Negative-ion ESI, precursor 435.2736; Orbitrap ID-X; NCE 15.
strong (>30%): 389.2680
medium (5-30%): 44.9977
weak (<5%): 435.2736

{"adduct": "[M+HCOO]-", "formula": "C24H38O4", "neutral_losses": "CH2O2 (formic acid from the adduct) to 389.2680", "name": "12-Ketolithocholic acid", "smiles": "CC(CCC(=O)O)C1CCC2C3CCC4CC(O)CCC4(C)C3CC(=O)C12C"}
